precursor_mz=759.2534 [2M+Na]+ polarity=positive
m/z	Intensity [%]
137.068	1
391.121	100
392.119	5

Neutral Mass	368.1318
Formula	C16H21FN4O3S
Smiles	CCNC(=O)CN(CC)S(=O)(=O)c1cnn(-c2ccc(F)cc2)c1C
Instrument	Bruker timsTOF Pro 2
Collision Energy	60 eV
Ccs	278.9
